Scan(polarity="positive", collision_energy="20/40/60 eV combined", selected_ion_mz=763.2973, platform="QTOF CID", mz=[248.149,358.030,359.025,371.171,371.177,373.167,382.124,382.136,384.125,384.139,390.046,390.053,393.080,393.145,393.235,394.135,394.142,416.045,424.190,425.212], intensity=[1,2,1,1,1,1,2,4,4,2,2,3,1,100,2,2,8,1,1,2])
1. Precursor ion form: [2M+Na]+
2. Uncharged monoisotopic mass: 370.1542
3. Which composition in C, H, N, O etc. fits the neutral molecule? C21H18N6O
